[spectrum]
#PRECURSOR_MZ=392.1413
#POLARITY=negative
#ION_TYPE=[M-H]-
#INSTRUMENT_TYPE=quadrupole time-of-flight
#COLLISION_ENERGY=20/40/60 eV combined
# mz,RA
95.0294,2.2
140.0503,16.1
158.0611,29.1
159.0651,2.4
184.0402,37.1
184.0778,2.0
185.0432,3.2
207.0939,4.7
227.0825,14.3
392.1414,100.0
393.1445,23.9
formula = C22H20FN3O3
smiles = Cc1c(C(=O)N2CCN(C(=O)c3ccc(F)cc3)CC2)c(O)nc2ccccc12
